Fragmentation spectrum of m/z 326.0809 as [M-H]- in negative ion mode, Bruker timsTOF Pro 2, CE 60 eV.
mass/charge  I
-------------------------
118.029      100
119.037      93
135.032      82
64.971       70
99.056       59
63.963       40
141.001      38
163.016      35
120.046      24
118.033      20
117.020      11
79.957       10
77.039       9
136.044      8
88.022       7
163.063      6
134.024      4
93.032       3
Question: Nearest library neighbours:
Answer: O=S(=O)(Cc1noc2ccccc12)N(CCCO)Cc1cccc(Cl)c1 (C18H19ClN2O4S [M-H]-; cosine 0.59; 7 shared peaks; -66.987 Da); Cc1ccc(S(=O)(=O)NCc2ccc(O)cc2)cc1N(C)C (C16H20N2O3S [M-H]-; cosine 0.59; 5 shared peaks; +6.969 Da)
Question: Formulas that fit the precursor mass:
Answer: C13H17N3O5S (-2.2 ppm), C14H18NO6P (+3.1 ppm), C15H19Cl2N3O (-7.2 ppm), C12H9F4N7 (+8.0 ppm); 65 CHNOPSFCl formulas within 10 ppm
Question: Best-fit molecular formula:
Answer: C13H17N3O5S
Question: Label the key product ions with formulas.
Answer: 135.032 C7H5NO2-, 119.037 C7H5NO-, 118.029 C7H4NO-
Question: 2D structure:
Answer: CCONC(=O)c1cccc(S(=O)(=O)N2CCNC(=O)C2)c1
